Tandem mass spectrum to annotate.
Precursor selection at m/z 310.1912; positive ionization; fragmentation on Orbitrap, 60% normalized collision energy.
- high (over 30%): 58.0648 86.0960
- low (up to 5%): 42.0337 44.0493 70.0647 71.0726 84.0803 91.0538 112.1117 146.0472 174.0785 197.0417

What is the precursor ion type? [M+H]+. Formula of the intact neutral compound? C19H23N3O. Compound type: Indazoles. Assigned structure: CN(C)CCCOc1nn(Cc2ccccc2)c2ccccc12. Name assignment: Benzydamine.
